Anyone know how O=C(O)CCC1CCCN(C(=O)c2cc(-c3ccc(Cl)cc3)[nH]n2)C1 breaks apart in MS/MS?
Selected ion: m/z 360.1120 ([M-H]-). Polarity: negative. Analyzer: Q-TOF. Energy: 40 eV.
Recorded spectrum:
316.1217 [100%] = C17H19ClN3O-
342.1001 [37%] = C18H17ClN3O2-
177.0222 [29%] = C9H6ClN2-
286.0751 [14%] = C15H13ClN3O-
360.1116 [10%] = C18H19ClN3O3-
156.1027 [7%] = C8H14NO2-
179.1189 [5%]
298.1117 [3%] = C17H17ClN3-
135.9961 [2%]
205.0169 [2%] = C10H6ClN2O-
CCS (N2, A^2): 190.0
